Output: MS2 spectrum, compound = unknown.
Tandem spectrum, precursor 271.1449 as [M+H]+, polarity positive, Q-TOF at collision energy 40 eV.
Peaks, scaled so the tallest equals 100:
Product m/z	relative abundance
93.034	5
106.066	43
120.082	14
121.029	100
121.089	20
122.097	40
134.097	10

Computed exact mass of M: 270.1368. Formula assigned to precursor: C16H19N2O2+. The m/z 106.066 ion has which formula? C7H8N+. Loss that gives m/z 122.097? C8H7NO2. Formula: C16H18N2O2. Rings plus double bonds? 9. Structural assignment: CC(C)(CNC(=O)c1ccccc1O)c1ccncc1.
